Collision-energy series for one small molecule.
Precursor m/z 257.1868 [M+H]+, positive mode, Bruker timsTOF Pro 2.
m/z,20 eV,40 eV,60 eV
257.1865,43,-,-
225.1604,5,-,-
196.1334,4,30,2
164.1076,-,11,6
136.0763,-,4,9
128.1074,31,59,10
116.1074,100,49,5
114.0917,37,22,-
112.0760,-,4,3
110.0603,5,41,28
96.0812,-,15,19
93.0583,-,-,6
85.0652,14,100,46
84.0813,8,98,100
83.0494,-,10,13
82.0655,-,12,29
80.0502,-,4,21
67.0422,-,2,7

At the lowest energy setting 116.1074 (C6H14NO+) is the base peak; at the highest, 84.0813 (C5H10N+) is.
Predicted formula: C13H24N2O3
What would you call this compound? 3-methoxy-1-(4-methoxypiperidine-4-carbonyl)piperidine
Q: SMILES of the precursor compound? COC1CCCN(C(=O)C2(OC)CCNCC2)C1
